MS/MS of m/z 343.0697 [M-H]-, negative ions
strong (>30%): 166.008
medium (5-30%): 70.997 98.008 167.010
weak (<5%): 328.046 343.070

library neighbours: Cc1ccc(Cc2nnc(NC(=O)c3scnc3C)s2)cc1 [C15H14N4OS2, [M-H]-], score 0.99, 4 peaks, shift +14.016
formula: C16H16N4OS2
fragments: 166.008 C6H4N3OS-; 98.008 C4H4NS-
rdbe: 11
smiles: c1cccc(C(C)(C)c2nnc(NC(=O)c3scnc3C)s2)c1
name: 4-methyl-N-[5-(2-phenylpropan-2-yl)-1,3,4-thiadiazol-2-yl]-1,3-thiazole-5-carboxamide
instrument: Bruker timsTOF Pro 2
collision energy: 40 eV
ccs: 187.5
